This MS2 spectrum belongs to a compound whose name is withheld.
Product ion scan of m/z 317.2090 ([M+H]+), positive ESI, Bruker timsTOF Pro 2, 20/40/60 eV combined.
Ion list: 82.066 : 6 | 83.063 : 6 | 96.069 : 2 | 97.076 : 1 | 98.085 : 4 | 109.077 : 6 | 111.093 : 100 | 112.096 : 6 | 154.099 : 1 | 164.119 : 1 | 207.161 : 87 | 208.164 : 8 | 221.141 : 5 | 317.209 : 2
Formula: C16H24N6O
Smiles: C1C(c2nc(C3CC3)no2)N(C)CCN1CCc1ccnn1C
